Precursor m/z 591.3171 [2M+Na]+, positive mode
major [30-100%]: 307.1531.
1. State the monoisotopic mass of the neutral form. 284.1637
2. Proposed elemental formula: C16H20N4O
3. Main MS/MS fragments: 307.1531 C16H20N4NaO+
4. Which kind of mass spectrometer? Bruker timsTOF Pro 2
5. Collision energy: 40 eV
6. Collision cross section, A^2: 237.2
